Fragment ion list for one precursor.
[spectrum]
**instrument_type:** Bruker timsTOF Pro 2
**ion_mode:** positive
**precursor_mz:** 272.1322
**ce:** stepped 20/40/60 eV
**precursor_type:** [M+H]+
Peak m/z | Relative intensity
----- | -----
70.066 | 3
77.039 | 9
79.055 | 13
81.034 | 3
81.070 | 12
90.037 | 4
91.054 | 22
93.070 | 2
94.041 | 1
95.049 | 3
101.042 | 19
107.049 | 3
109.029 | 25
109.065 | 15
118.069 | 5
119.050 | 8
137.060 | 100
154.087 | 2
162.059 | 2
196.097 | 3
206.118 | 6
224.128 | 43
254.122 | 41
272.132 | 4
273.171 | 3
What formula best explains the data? C13H21NO3S. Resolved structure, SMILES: CC(C)c1ccoc1C(=O)NC(CO)CCSC.
